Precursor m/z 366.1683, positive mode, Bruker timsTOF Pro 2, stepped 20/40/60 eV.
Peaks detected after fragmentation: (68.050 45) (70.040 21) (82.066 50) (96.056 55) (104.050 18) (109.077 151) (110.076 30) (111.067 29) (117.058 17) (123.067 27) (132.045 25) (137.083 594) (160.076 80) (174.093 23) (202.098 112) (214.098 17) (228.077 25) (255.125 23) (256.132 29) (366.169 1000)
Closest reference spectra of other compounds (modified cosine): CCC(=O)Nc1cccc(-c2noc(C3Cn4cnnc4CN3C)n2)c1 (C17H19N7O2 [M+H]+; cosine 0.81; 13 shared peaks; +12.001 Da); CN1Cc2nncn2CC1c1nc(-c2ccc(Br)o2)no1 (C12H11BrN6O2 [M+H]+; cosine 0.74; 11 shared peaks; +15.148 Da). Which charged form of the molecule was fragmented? [M+H]+. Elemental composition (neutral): C18H19N7O2. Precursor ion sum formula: C18H20N7O2+. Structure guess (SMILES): CN1Cc2nncn2CC1c1nc(-c2cccc(N3CCCC3=O)c2)no1.
